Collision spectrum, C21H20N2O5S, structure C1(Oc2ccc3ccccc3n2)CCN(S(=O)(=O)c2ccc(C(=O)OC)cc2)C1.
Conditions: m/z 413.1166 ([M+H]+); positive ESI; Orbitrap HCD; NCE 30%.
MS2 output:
68.049 69
135.045 20
146.060 999
153.054 112
163.050 357
186.091 41
198.091 21
199.006 502
268.064 884
413.116 113
